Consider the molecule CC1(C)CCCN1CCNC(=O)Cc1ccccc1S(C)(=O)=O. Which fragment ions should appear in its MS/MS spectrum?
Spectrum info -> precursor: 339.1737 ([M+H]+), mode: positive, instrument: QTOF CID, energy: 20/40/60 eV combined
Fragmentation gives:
above 30% of base peak: m/z 240.070 [C11H14NO3S+],339.174 [C17H27N2O3S+]
5-30%: m/z 109.011 [C6H5S+],121.011 [C7H5S+],133.053 [C8H7NO+],149.006 [C8H5OS+],151.022 [C8H7OS+],169.032 [C8H9O2S+]
